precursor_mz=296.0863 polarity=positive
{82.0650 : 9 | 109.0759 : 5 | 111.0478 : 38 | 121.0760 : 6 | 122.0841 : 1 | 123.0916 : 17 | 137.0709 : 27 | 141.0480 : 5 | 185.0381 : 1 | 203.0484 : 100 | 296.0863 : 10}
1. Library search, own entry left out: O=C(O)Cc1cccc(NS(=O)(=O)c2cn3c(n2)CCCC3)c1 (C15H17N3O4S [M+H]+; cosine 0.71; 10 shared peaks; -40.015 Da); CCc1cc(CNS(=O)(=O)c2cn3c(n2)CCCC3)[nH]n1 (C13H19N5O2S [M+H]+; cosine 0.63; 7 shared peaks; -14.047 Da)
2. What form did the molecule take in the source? [M+H]+
3. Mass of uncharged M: 295.0791
4. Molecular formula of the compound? C13H14FN3O2S
5. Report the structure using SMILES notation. O=S(=O)(Nc1ccc(F)cc1)c1cn2c(n1)CCCC2
6. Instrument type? Orbitrap ID-X
7. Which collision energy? 30% (normalized)
